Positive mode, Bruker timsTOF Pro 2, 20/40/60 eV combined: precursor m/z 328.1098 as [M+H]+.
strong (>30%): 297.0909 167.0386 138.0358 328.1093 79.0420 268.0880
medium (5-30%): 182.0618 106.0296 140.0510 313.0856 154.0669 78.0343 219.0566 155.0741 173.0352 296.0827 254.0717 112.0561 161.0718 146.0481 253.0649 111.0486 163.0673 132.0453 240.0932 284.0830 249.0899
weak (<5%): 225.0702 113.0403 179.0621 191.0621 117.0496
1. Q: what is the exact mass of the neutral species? 327.1019
2. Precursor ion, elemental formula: C17H15FN3O3+
3. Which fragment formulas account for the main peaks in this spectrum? 313.0856 C16H12FN3O3+, 297.0909 C16H12FN3O2+, 268.0880 C15H11FN3O+, 182.0618 C9H9FNO2+, 167.0386 C8H6FNO2+, 140.0510 C7H7FNO+, 138.0358 C7H5FNO+, 79.0420 C5H5N+
4. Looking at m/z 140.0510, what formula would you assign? C7H7FNO+
5. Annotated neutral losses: CH3 (a methyl radical) to 313.0856
6. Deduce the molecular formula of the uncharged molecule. C17H14FN3O3
7. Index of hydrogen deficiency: 12
8. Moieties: amide, methoxy, benzene ring, pyridine, aryl fluoride
9. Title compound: N-(4-fluoro-2-methoxyphenyl)-N-methyl-5-(pyridin-3-yl)-1,2-oxazole-3-carboxamide
10. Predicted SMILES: COc1cc(F)ccc1N(C)C(=O)c1cc(-c2cccnc2)on1
